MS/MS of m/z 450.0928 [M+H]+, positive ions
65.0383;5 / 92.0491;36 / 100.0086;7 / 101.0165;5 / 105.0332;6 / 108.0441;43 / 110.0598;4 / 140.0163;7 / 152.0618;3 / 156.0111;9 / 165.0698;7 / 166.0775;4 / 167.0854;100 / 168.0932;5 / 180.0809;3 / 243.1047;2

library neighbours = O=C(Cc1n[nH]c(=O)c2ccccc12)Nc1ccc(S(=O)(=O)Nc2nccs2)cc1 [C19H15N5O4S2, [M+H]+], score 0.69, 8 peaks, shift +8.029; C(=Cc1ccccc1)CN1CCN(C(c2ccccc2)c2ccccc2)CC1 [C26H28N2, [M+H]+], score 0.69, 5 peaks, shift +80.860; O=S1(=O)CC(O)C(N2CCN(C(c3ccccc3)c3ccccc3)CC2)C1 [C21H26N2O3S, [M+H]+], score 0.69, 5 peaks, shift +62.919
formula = C23H19N3O3S2
smiles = O=C(Nc1ccc(S(=O)(=O)Nc2nccs2)cc1)C(c1ccccc1)c1ccccc1
instrument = Orbitrap ID-X
collision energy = 60% (normalized)
